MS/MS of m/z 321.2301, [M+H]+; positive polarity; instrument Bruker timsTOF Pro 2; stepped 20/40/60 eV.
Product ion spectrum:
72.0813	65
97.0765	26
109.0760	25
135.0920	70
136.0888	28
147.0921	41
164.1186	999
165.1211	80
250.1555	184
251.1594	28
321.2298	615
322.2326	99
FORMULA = C17H28N4O2
SMILES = COCCC(=O)N1CCCC(c2[nH]ncc2CN2CCCC2)C1
NAME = 3-methoxy-1-(3-{4-[(pyrrolidin-1-yl)methyl]-1H-pyrazol-5-yl}piperidin-1-yl)propan-1-one
